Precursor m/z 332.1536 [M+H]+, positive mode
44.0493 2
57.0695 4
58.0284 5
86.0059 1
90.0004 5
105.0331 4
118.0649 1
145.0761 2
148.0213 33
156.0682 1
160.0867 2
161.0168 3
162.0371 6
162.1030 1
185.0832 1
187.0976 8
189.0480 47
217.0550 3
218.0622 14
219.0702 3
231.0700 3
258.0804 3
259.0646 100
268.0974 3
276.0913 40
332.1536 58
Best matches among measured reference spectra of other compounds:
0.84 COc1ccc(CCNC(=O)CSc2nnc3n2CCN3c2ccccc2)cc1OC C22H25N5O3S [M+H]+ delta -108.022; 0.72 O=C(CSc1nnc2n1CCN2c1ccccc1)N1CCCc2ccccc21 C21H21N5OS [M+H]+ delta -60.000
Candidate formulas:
C14H23FN3O3P (+0.7 ppm), C16H21N5OS (-1.1 ppm), C13H19F2N5O3 (+2.2 ppm), C11H24F2N3O4P (-2.8 ppm); 21 CHNOPSFCl formulas within 5 ppm
Molecular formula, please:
C16H21N5OS
PRECURSOR_FORMULA:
C16H22N5OS+
Any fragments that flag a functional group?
57.0695 = butyl cation
Functional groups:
amide, aniline nitrogen, thioether, benzene ring
Suggested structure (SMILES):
CC(C)(C)NC(=O)CSc1nnc2n1CCN2c1ccccc1
Instrument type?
Orbitrap ID-X
CE:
merged NCE 20/30/60
